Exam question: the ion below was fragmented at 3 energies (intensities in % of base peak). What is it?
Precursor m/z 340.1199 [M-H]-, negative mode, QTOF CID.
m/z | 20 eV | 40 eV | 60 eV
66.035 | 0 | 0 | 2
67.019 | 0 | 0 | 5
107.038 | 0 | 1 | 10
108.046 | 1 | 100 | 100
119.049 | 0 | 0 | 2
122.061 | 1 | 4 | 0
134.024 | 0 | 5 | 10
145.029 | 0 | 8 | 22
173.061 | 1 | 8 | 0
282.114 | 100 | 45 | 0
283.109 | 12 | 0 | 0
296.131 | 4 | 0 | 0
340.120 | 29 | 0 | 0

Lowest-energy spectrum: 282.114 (C17H16NO3-) on top. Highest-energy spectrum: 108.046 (C6H6NO-) on top.
Exercise: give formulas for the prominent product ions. 282.114 C17H16NO3-; 145.029 C9H5O2-; 134.024 C7H4NO2-; 108.046 C6H6NO-. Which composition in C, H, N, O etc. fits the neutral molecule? C19H19NO5. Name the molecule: 2-{3-[2-(3,4-dihydro-2H-1-benzopyran-6-yl)acetamido]phenoxy}acetic acid. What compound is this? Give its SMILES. c1ccc(OCC(=O)O)cc1NC(=O)Cc1ccc2c(c1)CCCO2.
